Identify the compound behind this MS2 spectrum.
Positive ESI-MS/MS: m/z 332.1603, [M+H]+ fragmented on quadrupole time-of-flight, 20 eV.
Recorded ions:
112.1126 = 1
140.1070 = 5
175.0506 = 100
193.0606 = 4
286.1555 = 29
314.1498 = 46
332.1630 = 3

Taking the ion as [M+H]+, the neutral mass is 332.1603 - 1.0073 = 331.1530 Da.
Even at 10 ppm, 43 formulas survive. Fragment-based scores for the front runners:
C17H21N3O4 -0.6 ppm, 100%
C14H25ClF3NO2 +1.3 ppm, 95%
C13H25F3NO3P +1.8 ppm, 100%
C8H20F3N9S +4.8 ppm, 57%
C13H17N9O2 +7.6 ppm, 84%
Tie-break: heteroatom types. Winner C17H21N3O4 (-0.6 ppm, RDBE 9); runner-up C13H25F3NO3P needs more element kinds.
With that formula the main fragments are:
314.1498 C17H20N3O3+, loss of water (H2O)
286.1555 C16H20N3O2+, loss of formic acid (or H2O + CO) (CH2O2)
175.0506 C9H7N2O2+, loss of C8H15NO2
140.1070 C8H14NO+, loss of C9H8N2O3
Bond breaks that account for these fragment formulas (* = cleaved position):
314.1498 *C(=O)C1(CNC(=O)c2ccc3[nH]c(=O)n(C)c3c2)CCCCC1
286.1555 *C1(CNC(=O)c2ccc3[nH]c(=O)n(C)c3c2)CCCCC1
175.0506 *C(=O)c1ccc2[nH]c(=O)n(C)c2c1
The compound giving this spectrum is 1-{[(3-methyl-2-oxo-2,3-dihydro-1H-1,3-benzodiazol-5-yl)formamido]methyl}cyclohexane-1-carboxylic acid, C17H21N3O4, SMILES Cn1c(=O)[nH]c2ccc(C(=O)NCC3(C(=O)O)CCCCC3)cc21.
